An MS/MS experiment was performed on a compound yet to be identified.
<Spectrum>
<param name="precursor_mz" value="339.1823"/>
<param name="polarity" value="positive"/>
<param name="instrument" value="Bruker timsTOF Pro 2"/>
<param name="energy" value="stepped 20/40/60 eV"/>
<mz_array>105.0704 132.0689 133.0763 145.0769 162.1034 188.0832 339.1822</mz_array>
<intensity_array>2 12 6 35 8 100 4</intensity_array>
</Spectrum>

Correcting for [M+H]+, the parent compound comes out at 339.1823 - 1.0073 = 338.1750 Da.
10 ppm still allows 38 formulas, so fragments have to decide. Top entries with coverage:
C16H23FN4O3 -1.2 ppm, 100%
C19H22N4O2 +2.2 ppm, 100%
C14H23ClN8 +4.7 ppm, 100%
Coverage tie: C19H22N4O2 and C14H23ClN8. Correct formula C19H22N4O2, mass error +2.2 ppm, RDBE 11.
Proposed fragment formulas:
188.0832 C10H10N3O+, loss of C9H13NO
162.1034 C9H12N3+, loss of C10H11NO2
145.0769 C9H9N2+, loss of C10H14N2O2
133.0763 C8H9N2+, loss of C11H14N2O2
132.0689 C8H8N2+, loss of C11H15N2O2
Fragment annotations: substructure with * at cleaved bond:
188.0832 *C(=O)NCCc1cn2ccccc2n1
162.1034 *NCCc1cn2ccccc2n1
145.0769 *CCc1cn2ccccc2n1
133.0763 *Cc1cn2ccccc2n1
This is 3-(2-{imidazo[1,2-a]pyridin-2-yl}ethyl)-1-{[2-(methoxymethyl)phenyl]methyl}urea (C19H22N4O2): COCc1ccccc1CNC(=O)NCCc1cn2ccccc2n1
